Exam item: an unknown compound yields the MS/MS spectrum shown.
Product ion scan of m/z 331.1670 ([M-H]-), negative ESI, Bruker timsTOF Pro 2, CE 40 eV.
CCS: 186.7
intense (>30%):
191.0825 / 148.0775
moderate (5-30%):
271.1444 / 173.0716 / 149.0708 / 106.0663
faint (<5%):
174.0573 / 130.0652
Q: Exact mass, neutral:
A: 332.1736
Q: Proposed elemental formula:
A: C18H24N2O4
Q: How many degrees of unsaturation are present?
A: 8
Q: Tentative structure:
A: CC(=O)Nc1cccc(C(=O)NC2(CC(=O)O)CCCCC2)c1C
